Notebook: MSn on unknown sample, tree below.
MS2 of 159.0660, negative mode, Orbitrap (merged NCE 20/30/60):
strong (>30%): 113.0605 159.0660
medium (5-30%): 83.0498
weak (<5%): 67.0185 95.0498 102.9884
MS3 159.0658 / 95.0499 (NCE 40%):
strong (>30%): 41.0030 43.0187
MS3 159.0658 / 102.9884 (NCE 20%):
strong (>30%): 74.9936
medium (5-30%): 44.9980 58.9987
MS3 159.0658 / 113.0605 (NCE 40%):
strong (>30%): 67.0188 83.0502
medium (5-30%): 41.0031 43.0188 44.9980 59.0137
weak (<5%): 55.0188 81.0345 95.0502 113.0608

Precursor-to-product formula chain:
C7H11O4-, minus CH4O3 gives C6H7O-
C7H11O4-, minus CH2O2 gives C6H9O2-
Question: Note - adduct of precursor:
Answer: [M-H]-
Question: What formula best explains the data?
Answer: C7H12O4
Question: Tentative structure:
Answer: C1COCCC1C(O)C(=O)O
